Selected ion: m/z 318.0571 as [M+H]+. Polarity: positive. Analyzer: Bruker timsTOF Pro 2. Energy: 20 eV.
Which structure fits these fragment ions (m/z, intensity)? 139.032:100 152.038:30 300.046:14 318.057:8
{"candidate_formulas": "C16H9F2NO4 (-0.4 ppm), C13H16ClNO4S (+3.0 ppm), C11H19Cl2FNO2P (-5.1 ppm); 71 CHNOPSFCl formulas within 10 ppm", "formula": "C13H16ClNO4S", "precursor_ion": "C13H17ClNO4S+", "fragments": "300.046 C13H15ClNO3S+, 152.038 C4H10NO3S+, 139.032 C8H8Cl+", "smiles": "Cc1ccc(CC(=O)NC2CS(=O)(=O)CC2O)c(Cl)c1"}
